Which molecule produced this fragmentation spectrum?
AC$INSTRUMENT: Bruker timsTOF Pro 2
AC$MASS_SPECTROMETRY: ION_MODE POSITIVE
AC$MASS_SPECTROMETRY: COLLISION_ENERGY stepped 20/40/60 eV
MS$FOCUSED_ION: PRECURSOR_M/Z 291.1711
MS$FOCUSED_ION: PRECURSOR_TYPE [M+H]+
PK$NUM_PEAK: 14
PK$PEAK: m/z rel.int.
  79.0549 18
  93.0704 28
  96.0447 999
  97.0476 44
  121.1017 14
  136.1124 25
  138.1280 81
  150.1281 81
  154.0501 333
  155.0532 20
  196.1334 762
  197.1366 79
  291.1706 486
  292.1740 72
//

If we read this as [M+H]+, the neutral should be 291.1711 - 1.0073 = 290.1638 Da.
At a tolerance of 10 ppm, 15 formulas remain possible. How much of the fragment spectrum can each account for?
C16H22N2O3 +2.7 ppm, 91%
C10H23N6O2P +6.2 ppm, 79%
C13H26N2O3S -8.9 ppm, 82%
Going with C16H22N2O3 here - most fragments fit it, +2.7 ppm off, RDBE 7.
What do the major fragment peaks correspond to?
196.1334 C11H18NO2+, loss of C5H5NO
154.0501 C7H8NO3+, loss of C9H15N
150.1281 C10H16N+, loss of C6H7NO3
138.1280 C9H16N+, loss of C7H7NO3
96.0447 C5H6NO+, loss of C11H17NO2
Final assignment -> 1-{4-azatricyclo[5.2.1.0,2,6]decan-4-yl}-2-[(5-methyl-1,3-oxazol-2-yl)methoxy]ethan-1-one, C16H22N2O3, Cc1cnc(COCC(=O)N2CC3C4CCC(C4)C3C2)o1
